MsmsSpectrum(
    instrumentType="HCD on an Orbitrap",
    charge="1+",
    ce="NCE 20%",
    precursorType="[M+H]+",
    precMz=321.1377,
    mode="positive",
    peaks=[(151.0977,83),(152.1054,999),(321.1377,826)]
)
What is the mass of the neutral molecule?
320.1307
Elemental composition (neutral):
C15H20N4O2S
Formula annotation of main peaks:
152.1054 C7H12N4+; 151.0977 C7H11N4+
Any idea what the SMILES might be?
Cc1ccc(S(=O)(=O)NCc2ccnc(N(C)C)n2)cc1C
